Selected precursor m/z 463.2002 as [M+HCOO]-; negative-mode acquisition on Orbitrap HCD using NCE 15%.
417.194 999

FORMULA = C21H27FN4O4
FRAGMENTS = 417.194 C21H26FN4O4-
GROUPS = amide, imide, tertiary amine, urea, benzene ring, piperidine, aryl fluoride
SMILES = O=C(CN1CCC2(CC1)NC(=O)N(Cc1ccc(F)cc1)C2=O)NCC1CCCO1
